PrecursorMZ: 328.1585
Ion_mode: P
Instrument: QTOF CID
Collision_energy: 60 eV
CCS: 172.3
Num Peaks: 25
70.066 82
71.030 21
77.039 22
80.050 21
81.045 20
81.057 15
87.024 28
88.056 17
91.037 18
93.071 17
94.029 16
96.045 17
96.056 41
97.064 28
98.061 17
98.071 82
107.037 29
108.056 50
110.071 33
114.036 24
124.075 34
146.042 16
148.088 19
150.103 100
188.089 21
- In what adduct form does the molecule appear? [M+H]+
- Formula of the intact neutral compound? C14H19F2N5O2
- Proposed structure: Cn1ccc(N2CCCC(NC(=O)NC3CC(F)(F)C3)C2=O)n1
